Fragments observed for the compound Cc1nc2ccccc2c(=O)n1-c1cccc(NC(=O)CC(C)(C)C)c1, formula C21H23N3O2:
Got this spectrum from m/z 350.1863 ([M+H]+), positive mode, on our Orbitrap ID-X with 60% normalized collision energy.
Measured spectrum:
mz_array: [231.149, 350.186, 252.113, 251.105, 134.060, 292.108, 57.070, 134.071, 120.044, 99.080, 276.113, 235.087, 106.065, 92.049, 144.044, 161.071, 294.124, 175.086, 133.076, 211.086]
intensity_array: [999, 564, 477, 262, 235, 219, 191, 178, 164, 144, 113, 107, 106, 101, 100, 95, 88, 80, 75, 72]
assignment: [null, "C21H24N3O2+", "C15H14N3O+", null, "C8H8NO+", "C17H14N3O2+", "C4H9+", null, "C7H6NO+", "C6H11O+", "C17H14N3O+", "C15H11N2O+", "C7H8N+", "C6H6N+", "C9H6NO+", "C9H9N2O+", "C17H16N3O2+", null, "C8H9N2+", null]
